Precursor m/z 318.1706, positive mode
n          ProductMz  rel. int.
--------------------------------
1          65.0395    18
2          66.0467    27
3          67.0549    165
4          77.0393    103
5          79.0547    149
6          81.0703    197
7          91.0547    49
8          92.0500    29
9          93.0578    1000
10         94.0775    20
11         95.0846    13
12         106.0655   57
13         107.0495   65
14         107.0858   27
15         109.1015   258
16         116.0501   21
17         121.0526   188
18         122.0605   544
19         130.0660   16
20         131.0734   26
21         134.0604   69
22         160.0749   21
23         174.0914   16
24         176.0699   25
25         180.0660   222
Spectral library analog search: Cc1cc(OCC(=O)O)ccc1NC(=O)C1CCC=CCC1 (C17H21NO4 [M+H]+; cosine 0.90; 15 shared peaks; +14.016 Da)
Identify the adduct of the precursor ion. [M+H]+
Formulas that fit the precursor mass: C18H23NO4 (+1.9 ppm), C16H25F2NOS (+2.6 ppm), C12H25F2NO6 (-5.3 ppm), C8H25Cl2N9 (+7.3 ppm), C13H21F2N5O2 (-9.5 ppm); 26 CHNOPSFCl formulas within 10 ppm
Composition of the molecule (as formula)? C18H23NO4
Resolved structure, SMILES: CC1=CCC(C)(C(=O)Nc2ccc(OCC(=O)O)cc2C)CC1
Which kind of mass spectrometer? Bruker timsTOF Pro 2
Which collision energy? 60 eV
CCS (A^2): 179.2
